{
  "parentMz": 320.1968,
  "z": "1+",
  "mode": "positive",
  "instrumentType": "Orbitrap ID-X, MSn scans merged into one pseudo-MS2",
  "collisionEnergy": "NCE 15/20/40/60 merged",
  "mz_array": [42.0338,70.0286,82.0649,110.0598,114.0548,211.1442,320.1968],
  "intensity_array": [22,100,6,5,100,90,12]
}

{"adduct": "[M+H]+", "formula": "C17H25N3O3", "smiles": "Cc1cnccc1OCC1CCN(C(=O)N2CCOCC2)CC1"}
